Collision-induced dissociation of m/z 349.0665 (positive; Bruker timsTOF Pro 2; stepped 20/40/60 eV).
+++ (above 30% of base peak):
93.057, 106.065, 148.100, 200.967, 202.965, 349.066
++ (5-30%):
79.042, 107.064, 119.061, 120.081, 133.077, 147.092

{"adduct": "[M+H]+", "formula": "C15H17BrN4O", "fragments": "200.967 C6H6BrN2O+, 148.100 C9H12N2+, 93.057 C6H7N+", "groups": "amide; pyridine; pyrazole; aryl bromide", "smiles": "Cc1c(Br)c(C(=O)N(Cc2ccncc2)C2CC2)nn1C"}
